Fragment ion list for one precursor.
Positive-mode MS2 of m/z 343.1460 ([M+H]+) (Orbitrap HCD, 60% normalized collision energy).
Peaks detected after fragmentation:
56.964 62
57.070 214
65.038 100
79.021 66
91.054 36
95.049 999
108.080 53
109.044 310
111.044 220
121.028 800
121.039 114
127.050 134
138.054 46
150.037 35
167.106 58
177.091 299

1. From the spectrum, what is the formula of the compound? C19H22N2O2S
2. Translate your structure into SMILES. CCCCOc1cccc(C(=O)NC(=S)Nc2ccc(C)cc2)c1
